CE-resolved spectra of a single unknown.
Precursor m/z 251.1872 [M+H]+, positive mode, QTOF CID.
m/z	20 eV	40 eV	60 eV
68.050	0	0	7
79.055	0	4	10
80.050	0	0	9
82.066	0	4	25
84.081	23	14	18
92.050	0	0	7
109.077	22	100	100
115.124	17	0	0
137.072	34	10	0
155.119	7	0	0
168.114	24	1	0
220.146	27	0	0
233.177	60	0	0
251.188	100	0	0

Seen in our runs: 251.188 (C13H23N4O+) tops the low-energy scan, 109.077 (C6H9N2+) tops the high-energy scan.
Which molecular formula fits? C13H22N4O. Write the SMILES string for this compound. CNC1CCCN(C(=O)Cn2nc(C)cc2C)C1.
